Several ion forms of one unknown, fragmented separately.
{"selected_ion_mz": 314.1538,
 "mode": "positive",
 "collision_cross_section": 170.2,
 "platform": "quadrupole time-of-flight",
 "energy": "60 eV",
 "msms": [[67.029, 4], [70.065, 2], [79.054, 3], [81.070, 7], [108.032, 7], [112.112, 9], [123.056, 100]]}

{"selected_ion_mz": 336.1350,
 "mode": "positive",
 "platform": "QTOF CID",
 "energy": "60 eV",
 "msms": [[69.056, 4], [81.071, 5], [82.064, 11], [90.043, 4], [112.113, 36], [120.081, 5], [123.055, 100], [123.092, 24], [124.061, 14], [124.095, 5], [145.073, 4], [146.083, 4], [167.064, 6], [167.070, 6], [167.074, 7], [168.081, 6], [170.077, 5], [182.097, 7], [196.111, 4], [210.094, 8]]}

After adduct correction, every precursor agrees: 313.1465 from 314.1538 as [M+H]+; 313.1458 from 336.1350 as [M+Na]+.
formula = C14H23N3O3S
fragments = from the [M+Na]+ precursor, 123.055 C6H7N2O+, 120.081 C8H10N+, 112.113 C7H14N+, 82.064 C5H8N+, 81.071 C6H9+
smiles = CCc1cc(C(=O)N(C)C2CCCCC2S(C)(=O)=O)[nH]n1
